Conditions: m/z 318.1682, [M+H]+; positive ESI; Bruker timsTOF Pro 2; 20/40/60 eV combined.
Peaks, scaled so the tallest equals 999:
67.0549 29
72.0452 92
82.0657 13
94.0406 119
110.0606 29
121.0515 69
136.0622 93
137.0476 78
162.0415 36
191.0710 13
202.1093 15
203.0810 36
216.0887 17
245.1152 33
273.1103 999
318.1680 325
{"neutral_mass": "317.1600", "candidate_formulas": "C16H22F3NO2 (+2.1 ppm), C14H19N7O2 (+2.8 ppm), C15H24FNO5 (-9.2 ppm), C11H20F5N5 (-9.3 ppm); 31 CHNOPSFCl formulas within 10 ppm", "formula": "C14H19N7O2", "neutral_losses": "C2H7N (dimethylamine or ethylamine) to 273.1103", "smiles": "CN(C)C(=O)N1CCC(c2nc(-c3nccc(N)n3)no2)CC1"}
